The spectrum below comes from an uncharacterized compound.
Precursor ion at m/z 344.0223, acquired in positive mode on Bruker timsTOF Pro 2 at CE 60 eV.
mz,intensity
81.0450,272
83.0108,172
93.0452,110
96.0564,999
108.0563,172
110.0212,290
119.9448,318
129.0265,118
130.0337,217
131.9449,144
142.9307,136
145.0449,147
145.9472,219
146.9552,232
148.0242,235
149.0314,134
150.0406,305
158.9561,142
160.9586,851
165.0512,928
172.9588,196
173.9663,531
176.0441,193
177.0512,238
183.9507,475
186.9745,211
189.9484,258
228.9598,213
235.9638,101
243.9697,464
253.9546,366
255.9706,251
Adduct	[M+H]+
Formula	C10H13BrF3N3O2
Smiles	Brc1cn(CC(F)(F)F)nc1NC(=O)COC(C)C
